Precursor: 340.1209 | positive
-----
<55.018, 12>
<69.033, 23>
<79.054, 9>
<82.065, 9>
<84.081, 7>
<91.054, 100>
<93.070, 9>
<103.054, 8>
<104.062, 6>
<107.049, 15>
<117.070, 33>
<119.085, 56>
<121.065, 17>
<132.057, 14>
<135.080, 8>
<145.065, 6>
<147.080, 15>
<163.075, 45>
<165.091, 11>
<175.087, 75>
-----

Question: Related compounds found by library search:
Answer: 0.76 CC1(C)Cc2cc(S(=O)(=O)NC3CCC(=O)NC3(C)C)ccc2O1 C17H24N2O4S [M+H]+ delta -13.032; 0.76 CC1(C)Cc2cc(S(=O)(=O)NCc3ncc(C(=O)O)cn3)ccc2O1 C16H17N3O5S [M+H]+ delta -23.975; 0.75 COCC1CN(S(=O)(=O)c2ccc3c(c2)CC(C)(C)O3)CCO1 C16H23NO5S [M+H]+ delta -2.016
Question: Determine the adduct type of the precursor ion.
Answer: [M+H]+
Question: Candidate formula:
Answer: C16H21NO5S
Question: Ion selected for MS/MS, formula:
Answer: C16H22NO5S+
Question: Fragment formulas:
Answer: 119.085 C9H11+, 117.070 C9H9+, 91.054 C7H7+
Question: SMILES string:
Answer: CC1C(C(=O)O)CCN1S(=O)(=O)c1ccc2c(c1)CC(C)(C)O2
Question: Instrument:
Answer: Orbitrap ID-X
Question: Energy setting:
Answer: NCE 60
